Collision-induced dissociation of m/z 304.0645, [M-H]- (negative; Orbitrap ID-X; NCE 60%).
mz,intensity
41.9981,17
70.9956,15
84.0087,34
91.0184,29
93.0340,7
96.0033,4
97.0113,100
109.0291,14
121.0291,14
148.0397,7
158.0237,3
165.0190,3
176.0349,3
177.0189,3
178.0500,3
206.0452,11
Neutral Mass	305.0722
Fragments	109.0291 C6H5O2-; 97.0113 C5H5S-; 91.0184 C6H3O-; 84.0087 C3H2NO2-; 41.9981 CNO-
Diagnostic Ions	41.9981 = cyanate
Formula	C15H15NO4S
Rdbe	9
Smiles	Cc1ccsc1C(O)CNC(=O)c1ccc2c(c1)OCO2
